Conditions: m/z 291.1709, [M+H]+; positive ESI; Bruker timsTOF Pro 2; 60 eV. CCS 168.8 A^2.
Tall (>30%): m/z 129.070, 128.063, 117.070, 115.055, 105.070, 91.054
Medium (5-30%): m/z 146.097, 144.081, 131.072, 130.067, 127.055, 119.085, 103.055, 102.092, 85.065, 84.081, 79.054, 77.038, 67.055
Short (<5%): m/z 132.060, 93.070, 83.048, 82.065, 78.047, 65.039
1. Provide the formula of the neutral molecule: C16H22N2O3
2. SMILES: O=C(NCC1CCCO1)NCC1Cc2ccccc2CO1
